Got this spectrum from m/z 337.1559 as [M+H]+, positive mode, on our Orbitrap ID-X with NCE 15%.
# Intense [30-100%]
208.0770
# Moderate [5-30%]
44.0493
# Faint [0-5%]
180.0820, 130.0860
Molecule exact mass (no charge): 336.1485
Candidate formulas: C17H21FN2O4 (+0.3 ppm), C17H27ClF2S (-1.1 ppm), C13H26ClN4O2P (+1.3 ppm); 27 CHNOPSFCl formulas within 5 ppm
Suggest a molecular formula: C17H21FN2O4
Top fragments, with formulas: 208.0770 C11H11FNO2+, 180.0820 C10H11FNO+, 130.0860 C6H12NO2+, 44.0493 C2H6N+
SMILES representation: C(=O)(CN(C)C(=O)Cc1ccccc1F)N1CCCC(C(=O)O)C1
Chemical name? 1-{2-[2-(2-fluorophenyl)-N-methylacetamido]acetyl}piperidine-3-carboxylic acid
